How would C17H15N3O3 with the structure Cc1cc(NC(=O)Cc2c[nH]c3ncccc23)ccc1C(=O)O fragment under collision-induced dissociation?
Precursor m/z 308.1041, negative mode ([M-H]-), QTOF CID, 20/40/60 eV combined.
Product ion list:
(106.067 659) "C7H8N-" | (129.046 354) "C8H5N2-" | (131.062 610) "C8H7N2-" | (264.114 999) "C16H14N3O-" | (308.105 574) "C17H14N3O3-"
